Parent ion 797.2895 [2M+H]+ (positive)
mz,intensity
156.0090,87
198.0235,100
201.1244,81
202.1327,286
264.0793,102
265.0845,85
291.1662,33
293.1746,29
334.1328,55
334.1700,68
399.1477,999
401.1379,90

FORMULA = C20H22N4O3S
FRAGMENTS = 202.1327 C12H16N3+
SMILES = CCCc1ccc(-c2cc(NS(=O)(=O)c3ccc(NC(C)=O)cc3)[nH]n2)cc1
NAME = N-(4-{[3-(4-propylphenyl)-1H-pyrazol-5-yl]sulfamoyl}phenyl)acetamide
INSTRUMENT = Bruker timsTOF Pro 2
COLLISION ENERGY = 60 eV
CCS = 283.2
